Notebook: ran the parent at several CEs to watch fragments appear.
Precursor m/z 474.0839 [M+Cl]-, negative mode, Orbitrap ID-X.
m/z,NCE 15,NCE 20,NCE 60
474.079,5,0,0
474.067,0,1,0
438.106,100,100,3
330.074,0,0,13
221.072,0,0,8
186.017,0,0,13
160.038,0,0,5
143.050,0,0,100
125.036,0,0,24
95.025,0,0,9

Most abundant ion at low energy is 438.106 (C23H15F3N3O3-); at high energy it is 143.050 (C10H7O-).
fragments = 438.106 C23H15F3N3O3-, 186.017 C8H3F3NO-, 143.050 C10H7O-, 125.036 C5H5N2O2-
formula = C23H16F3N3O3
smiles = O=C(Nc1cccc(C(F)(F)F)c1)c1cccc2cc(Oc3cc(CO)ncn3)ccc12
